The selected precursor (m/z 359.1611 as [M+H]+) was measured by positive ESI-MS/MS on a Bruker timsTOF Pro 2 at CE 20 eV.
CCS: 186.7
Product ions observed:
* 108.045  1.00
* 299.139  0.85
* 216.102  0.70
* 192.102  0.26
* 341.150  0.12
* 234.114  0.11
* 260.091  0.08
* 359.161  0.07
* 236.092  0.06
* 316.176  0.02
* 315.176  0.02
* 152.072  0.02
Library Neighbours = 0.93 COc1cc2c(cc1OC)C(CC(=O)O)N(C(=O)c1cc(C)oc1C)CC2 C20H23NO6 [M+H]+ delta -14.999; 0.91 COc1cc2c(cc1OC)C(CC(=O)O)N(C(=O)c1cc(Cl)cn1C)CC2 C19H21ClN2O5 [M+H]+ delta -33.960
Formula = C19H22N2O5
Fragments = 299.139 C17H19N2O3+, 216.102 C13H14NO2+, 108.045 C6H6NO+
Groups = carboxylic acid, amide, methoxy, benzene ring
Name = 2-[6,7-dimethoxy-2-(1-methyl-1H-pyrrole-2-carbonyl)-1,2,3,4-tetrahydroisoquinolin-1-yl]acetic acid
Smiles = COc1cc2c(cc1OC)C(CC(=O)O)N(C(=O)c1cccn1C)CC2
